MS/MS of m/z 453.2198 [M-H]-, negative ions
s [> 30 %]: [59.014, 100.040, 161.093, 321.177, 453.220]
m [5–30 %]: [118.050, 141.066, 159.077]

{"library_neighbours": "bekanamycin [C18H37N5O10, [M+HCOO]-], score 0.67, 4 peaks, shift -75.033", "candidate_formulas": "C17H34N4O10 (-0.9 ppm), C19H39N2O6PS (+1.0 ppm), C15H33F3N4O8 (+4.5 ppm), C21H34N4O5S (+4.6 ppm); 72 CHNOPSFCl formulas within 5 ppm", "formula": "C17H34N4O10", "fragments": "321.177 C12H25N4O6-, 161.093 C6H13N2O3-, 118.050 C4H8NO3-, 100.040 C4H6NO2-, 59.014 C2H3O2-", "neutral_losses": "C5H8O4 (an anhydropentose) to 321.177", "diagnostic_ions": "59.014 = acetate or sugar cross-ring ion", "rdbe": "3", "np_class": "Carbohydrates; Polyols", "smiles": "C1C(N)C(O)C(OC2OC(CO)C(O)C2O)C(OC2OC(CN)C(O)C(O)C2N)C1N", "name": "ribostamycin", "reported_from": "Streptomyces ribosidificus, Streptomyces fradiae", "instrument": "Orbitrap ID-X", "collision_energy": "NCE 20/30/60 merged"}
